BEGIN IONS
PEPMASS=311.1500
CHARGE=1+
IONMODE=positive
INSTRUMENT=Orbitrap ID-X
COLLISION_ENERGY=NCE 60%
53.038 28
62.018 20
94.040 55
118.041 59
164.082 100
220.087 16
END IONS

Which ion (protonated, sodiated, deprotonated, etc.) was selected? [M+H]+. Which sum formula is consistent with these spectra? C17H18N4O2. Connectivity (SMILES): c1(C)ccc(OC)c(NC(=O)c2cc(CC)n3nccc3n2)c1. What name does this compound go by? 7-ETHYL-N-(2-METHOXY-5-METHYLPHENYL)PYRAZOLO[1,5-A]PYRIMIDINE-5-CARBOXAMIDE.
